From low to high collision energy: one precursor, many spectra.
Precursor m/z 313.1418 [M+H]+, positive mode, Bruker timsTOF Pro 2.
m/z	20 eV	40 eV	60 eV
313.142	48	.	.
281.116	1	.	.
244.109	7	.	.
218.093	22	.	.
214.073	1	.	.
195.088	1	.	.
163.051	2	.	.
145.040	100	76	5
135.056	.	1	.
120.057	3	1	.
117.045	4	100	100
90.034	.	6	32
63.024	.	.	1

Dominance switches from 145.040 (C8H5N2O+) to 117.045 (C7H5N2+) across the collision energy range.
fragments: 218.093 C11H12N3O2+; 145.040 C8H5N2O+; 117.045 C7H5N2+; 90.034 C6H4N+
formula: C15H16N6O2
smiles: COC1CC(c2ncn[nH]2)N(C(=O)c2cc3cccn3cn2)C1
